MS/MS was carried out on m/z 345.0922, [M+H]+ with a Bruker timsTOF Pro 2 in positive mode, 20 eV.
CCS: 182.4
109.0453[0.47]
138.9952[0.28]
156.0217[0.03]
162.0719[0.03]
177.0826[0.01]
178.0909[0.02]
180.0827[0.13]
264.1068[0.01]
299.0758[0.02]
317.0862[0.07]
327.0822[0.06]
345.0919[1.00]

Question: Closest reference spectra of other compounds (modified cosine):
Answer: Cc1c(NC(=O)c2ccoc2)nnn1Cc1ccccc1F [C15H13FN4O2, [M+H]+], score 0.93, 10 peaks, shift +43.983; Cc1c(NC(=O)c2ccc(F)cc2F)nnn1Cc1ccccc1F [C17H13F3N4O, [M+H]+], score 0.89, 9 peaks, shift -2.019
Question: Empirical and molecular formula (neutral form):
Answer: C17H14ClFN4O
Question: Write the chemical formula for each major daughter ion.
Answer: 327.0822 C17H13ClFN4+; 156.0217 C7H7ClNO+; 138.9952 C7H4ClO+; 109.0453 C7H6F+
Question: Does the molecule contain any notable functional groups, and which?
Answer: amide, benzene ring, aryl fluoride, aryl chloride
Question: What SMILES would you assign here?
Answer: Cc1c(NC(=O)c2cccc(Cl)c2)nnn1Cc1ccccc1F
